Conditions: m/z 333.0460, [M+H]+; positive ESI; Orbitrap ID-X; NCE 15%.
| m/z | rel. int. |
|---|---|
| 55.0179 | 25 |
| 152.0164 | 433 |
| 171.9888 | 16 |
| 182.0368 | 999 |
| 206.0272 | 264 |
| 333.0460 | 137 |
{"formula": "C16H13ClN2O2S", "smiles": "O=C(CCSc1nc2ccccc2o1)Nc1ccccc1Cl", "name": "3-(1,3-benzoxazol-2-ylsulfanyl)-N-(2-chlorophenyl)propanamide"}
